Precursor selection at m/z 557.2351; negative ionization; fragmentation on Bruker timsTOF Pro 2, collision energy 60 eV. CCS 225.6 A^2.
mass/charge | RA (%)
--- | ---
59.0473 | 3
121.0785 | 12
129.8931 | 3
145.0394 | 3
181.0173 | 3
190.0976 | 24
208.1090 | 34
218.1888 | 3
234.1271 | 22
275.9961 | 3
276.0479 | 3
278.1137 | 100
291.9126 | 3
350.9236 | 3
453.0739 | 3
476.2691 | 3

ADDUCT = [2M-H]-
FORMULA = C13H17N3O4
SMILES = CC(C)c1ncncc1C(=O)N1CCOC(C(=O)O)C1
